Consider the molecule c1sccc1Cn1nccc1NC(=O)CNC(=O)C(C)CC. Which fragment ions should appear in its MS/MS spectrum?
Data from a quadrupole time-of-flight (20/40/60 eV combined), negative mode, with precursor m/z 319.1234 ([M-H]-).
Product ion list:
319.123; 100
178.044; 37
235.065; 25
140.071; 16
82.040; 13
108.019; 7
81.033; 6
176.028; 3
301.112; 3
144.056; 3
94.040; 3
151.033; 2
